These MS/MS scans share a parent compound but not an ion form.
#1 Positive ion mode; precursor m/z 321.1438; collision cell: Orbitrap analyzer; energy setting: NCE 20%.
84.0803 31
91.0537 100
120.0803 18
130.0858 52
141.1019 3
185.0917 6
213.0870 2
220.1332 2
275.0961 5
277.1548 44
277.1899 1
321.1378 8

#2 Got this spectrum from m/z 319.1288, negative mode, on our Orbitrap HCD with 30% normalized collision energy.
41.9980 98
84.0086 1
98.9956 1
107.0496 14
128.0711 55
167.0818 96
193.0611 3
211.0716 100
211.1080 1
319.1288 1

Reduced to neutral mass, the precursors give 320.1365 from 321.1438 as [M+H]+, 320.1361 from 319.1288 as [M-H]-.
What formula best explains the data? C16H20N2O5. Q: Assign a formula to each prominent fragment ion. from the [M+H]+ precursor, 277.1548 C15H21N2O3+, 130.0858 C6H12NO2+, 120.0803 C8H10N+, 91.0537 C7H7+, 84.0803 C5H10N+. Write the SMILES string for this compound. CC1(C(=O)O)CCCN1C(=O)CNC(=O)OCc1ccccc1.
